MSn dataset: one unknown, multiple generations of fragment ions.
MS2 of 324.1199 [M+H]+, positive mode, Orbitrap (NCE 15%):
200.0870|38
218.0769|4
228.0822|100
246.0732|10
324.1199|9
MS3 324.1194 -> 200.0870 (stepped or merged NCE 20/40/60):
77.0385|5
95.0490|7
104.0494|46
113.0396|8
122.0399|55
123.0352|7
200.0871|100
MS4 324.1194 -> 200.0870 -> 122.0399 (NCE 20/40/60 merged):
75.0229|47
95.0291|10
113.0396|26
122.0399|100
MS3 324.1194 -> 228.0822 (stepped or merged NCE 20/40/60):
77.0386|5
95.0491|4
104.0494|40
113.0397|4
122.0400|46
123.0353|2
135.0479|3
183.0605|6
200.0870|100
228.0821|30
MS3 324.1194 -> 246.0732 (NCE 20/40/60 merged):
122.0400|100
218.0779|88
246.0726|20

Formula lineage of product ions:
C20H16F2NO+ -(C7H5FO)-> C13H11FN+ -(C6H6)-> C7H5FN+
C20H16F2NO+ -(C6H5F)-> C14H11FNO+
C20H16F2NO+ -(C6H6)-> C14H10F2NO+
Deduce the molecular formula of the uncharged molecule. C20H15F2NO
Class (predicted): Benzenoids / Triphenyl compounds
Enter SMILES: NC(=O)C(c1ccccc1)(c1ccc(F)cc1)c1ccc(F)cc1
What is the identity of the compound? Senicapoc
